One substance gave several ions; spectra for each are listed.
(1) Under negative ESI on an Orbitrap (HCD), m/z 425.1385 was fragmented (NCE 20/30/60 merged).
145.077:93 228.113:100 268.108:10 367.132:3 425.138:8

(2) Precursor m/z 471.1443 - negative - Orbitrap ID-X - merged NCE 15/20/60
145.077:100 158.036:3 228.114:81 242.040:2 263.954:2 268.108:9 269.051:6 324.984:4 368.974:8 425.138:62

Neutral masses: 426.1458 from 425.1385 as [M-H]-; 426.1461 from 471.1443 as [M+HCOO]-.
Which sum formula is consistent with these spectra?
C22H23ClN4O3
Product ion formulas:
from the [M-H]- precursor, 367.132 C20H20ClN4O-, 268.108 C15H14N3O2-, 228.113 C13H14N3O-
Structure, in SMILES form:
COc1ccc(NC(=O)Cn2c(Nc3cc(C)cc(C)c3)nc(C)cc2=O)cc1Cl
